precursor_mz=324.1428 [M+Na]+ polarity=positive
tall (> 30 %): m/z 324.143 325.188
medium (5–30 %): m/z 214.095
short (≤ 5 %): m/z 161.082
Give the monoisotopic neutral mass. 301.1539
Formula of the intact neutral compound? C15H19N5O2
Assign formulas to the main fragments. 214.095 C10H13N3NaO+
Structural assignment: Cc1ccc(OC2CCCN(C(=O)Cn3cccn3)C2)nn1
Instrument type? Orbitrap ID-X
CE: NCE 20%
